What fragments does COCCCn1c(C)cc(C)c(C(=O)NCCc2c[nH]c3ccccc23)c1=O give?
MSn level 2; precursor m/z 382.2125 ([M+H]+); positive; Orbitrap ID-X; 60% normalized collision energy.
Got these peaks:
[
(222.113, 45)
(192.102, 15)
(190.087, 63)
(182.082, 10)
(180.066, 31)
(168.066, 98)
(164.071, 94)
(162.055, 48)
(153.055, 11)
(150.055, 100)
(144.081, 54)
(135.044, 24)
(94.065, 19)
(73.065, 48)
(71.049, 47)
(45.034, 54)
]
